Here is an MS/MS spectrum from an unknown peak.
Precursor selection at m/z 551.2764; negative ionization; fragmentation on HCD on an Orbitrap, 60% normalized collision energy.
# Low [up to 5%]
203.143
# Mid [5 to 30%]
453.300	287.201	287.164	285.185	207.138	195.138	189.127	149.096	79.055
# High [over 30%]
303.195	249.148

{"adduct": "[M+Cl]-", "formula": "C30H44O7", "class": "Lipids and lipid-like molecules / Prenol lipids", "name": "Ganoderic acid B", "smiles": "CC(CC(=O)CC(C)C1CC(=O)C2(C)C3=C(C(=O)CC12C)C1(C)CCC(O)C(C)(C)C1CC3O)C(=O)O"}
